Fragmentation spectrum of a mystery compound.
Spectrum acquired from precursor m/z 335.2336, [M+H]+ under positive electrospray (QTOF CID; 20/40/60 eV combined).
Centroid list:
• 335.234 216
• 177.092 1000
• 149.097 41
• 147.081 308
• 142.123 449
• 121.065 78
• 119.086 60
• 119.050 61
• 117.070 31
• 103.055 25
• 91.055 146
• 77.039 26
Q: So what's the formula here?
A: C19H30N2O3
Q: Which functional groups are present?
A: alcohol; methoxy; secondary amine; tertiary amine; benzene ring; piperidine
Q: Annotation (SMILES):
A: C(O)CN1CCC(CNCc2cc3c(cc2OC)CC(C)O3)CC1
